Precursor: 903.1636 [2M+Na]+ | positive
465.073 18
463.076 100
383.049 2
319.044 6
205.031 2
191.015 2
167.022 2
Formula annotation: C22H20N2O4S2
Count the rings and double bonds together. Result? 14
Structure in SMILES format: O=c1c2ccccc2nc(SCCCS(=O)(=O)c2ccccc2)n1Cc1ccco1
Instrument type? Bruker timsTOF Pro 2
Energy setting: 20/40/60 eV combined
CCS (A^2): 275.5
